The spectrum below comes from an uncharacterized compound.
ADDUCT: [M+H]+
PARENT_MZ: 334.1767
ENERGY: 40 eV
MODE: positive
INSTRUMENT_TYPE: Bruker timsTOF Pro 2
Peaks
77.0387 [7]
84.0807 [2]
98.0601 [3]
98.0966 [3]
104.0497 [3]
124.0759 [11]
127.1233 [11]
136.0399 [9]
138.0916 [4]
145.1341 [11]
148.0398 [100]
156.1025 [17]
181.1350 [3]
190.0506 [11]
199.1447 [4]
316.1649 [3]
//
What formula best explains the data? C17H23N3O4
Compound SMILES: CC(O)CN1CCN(C(=O)CCn2c(=O)oc3ccccc32)CC1
